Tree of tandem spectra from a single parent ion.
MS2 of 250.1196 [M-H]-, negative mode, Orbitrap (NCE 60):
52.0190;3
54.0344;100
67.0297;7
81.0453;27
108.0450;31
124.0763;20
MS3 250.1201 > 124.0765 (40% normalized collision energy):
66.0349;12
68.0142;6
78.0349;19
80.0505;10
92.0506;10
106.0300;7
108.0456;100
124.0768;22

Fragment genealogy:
C12H16N3O3- -(C5H6N2O2)-> C7H10NO-
formula: C12H17N3O3
smiles: CC1CCN(C(=O)c2c(C(=O)O)cnn2C)CC1
